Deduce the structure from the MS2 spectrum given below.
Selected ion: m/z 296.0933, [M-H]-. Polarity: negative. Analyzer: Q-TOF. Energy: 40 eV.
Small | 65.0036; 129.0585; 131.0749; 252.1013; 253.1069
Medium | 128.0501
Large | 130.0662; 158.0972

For [M-H]- the neutral molecule weighs 296.0933 + 1.0073 = 297.1006.
10 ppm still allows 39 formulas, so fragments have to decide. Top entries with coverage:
C17H15NO4 +1.6 ppm, 99%
C14H16FNO5 -2.3 ppm, 99%
C12H16ClN5O2 +4.5 ppm, 99%
C11H16N5O3P +5.1 ppm, 99%
C10H12FN7O3 +6.8 ppm, 99%
Tie-break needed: C17H15NO4 = C14H16FNO5 on fragment coverage. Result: C17H15NO4 (+1.6 ppm, RDBE 11).
MS2 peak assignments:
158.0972 C11H12N-, loss of C6H2O4
130.0662 C9H8N-, loss of C8H6O4
128.0501 C9H6N-, loss of C8H8O4
65.0036 C4HO-, loss of C13H13NO3
Bond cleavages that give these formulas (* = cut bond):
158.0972 *N1CC2(CCC2)c2ccccc21
65.0036 *c1coc(*)c1
The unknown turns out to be 5-({1',2'-dihydrospiro[cyclobutane-1,3'-indol]-1'-yl}carbonyl)furan-3-carboxylic acid; its formula is C17H15NO4 and its SMILES is O=C(O)c1coc(C(=O)N2CC3(CCC3)c3ccccc32)c1.
